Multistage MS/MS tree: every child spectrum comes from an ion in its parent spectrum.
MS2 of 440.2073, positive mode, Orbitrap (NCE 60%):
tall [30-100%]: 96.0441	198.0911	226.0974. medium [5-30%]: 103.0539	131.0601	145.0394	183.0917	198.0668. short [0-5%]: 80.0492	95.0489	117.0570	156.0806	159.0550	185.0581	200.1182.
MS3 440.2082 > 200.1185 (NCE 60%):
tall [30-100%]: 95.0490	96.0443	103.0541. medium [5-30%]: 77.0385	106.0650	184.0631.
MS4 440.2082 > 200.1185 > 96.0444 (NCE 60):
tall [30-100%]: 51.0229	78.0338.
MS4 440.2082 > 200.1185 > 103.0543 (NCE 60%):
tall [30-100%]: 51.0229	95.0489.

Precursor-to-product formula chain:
C26H26N5O2+ -(C14H12N2O2)-> C12H14N3+ -(C4H7N3)-> C8H7+
Ion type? [M+H]+. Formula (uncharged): C26H25N5O2. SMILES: O=C(Nc1cc(C2CC2)nn1-c1ccccc1)NC(Cn1ccccc1=O)c1ccccc1. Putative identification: 3-(3-cyclopropyl-1-phenyl-1H-pyrazol-5-yl)-1-[2-(2-oxo-1,2-dihydropyridin-1-yl)-1-phenylethyl]urea.
